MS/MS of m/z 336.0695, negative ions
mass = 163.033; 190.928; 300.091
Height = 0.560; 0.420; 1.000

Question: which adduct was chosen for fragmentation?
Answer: [M+Cl]-
Question: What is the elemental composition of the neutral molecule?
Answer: C14H15N5OS
Question: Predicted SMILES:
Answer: Cc1nc(-n2cccc2)sc1C(=O)NCCn1cccn1
Question: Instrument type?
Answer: Orbitrap ID-X
Question: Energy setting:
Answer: NCE 20
